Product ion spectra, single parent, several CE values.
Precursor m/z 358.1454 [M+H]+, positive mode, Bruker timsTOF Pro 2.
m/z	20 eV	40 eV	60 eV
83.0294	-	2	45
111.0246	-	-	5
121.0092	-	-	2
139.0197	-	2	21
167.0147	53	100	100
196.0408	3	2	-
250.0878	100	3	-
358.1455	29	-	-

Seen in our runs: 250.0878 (C13H13FNO3+) tops the low-energy scan, 167.0147 (C8H4FO3+) tops the high-energy scan.
{"fragments": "250.0878 C13H13FNO3+; 167.0147 C8H4FO3+; 139.0197 C7H4FO2+", "formula": "C20H20FNO4", "name": "3-fluoro-4-[4-(4-methylphenoxy)piperidine-1-carbonyl]benzoic acid", "smiles": "C(=O)(O)c1ccc(C(=O)N2CCC(Oc3ccc(C)cc3)CC2)c(F)c1"}
